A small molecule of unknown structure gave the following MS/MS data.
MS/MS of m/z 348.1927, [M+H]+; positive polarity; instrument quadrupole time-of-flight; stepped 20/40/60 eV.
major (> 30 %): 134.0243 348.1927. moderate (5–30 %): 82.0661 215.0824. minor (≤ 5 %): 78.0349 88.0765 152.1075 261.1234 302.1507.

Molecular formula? C18H25N3O4. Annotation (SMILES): CCOC1CC(CNC(=O)c2cc(C#N)oc2C)(N2CCOCC2)C1. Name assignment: 5-cyano-N-{[3-ethoxy-1-(morpholin-4-yl)cyclobutyl]methyl}-2-methylfuran-3-carboxamide.
